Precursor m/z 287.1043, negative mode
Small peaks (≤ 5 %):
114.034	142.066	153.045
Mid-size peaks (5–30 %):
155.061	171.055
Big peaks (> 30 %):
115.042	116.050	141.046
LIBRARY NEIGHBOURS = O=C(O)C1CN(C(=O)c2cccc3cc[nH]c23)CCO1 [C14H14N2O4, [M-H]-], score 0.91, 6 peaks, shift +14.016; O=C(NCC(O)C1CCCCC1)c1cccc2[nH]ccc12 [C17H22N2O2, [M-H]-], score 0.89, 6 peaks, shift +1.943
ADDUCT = [M-H]-
NEUTRAL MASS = 288.1110
FORMULA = C15H16N2O4
FRAGMENTS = 171.055 C10H7N2O-; 155.061 C10H7N2-; 141.046 C9H5N2-; 116.050 C8H6N-; 115.042 C8H5N-; 114.034 C8H4N-
SMILES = O=C(O)CC1COCCN1C(=O)c1cccc2[nH]ccc12
INSTRUMENT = Bruker timsTOF Pro 2
COLLISION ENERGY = 60 eV
CCS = 163.8
